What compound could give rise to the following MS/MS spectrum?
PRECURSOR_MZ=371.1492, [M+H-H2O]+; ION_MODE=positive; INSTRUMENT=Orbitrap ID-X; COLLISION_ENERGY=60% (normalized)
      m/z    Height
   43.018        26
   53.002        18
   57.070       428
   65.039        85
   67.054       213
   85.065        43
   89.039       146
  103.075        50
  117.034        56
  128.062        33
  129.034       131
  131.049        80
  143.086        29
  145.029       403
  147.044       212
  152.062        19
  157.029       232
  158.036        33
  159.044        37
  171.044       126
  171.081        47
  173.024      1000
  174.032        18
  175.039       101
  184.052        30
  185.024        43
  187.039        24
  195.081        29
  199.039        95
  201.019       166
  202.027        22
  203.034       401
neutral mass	388.1522
precursor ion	C21H23O6+
fragments	203.034 C11H7O4+, 201.019 C11H5O4+, 175.039 C10H7O3+, 173.024 C10H5O3+, 171.044 C11H7O2+, 157.029 C10H5O2+, 67.054 C5H7+, 57.070 C4H9+
diagnostic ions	57.070 = butyl cation
formula	C21H24O7
rdbe	10
class	Furanocoumarins
groups	ester; alcohol; benzene ring; furan
smiles	CC(C)CC(=O)OC(COc1c2occc2cc2ccc(=O)oc12)C(C)(C)O
name	Heraclenol 2'-O-isovalerate
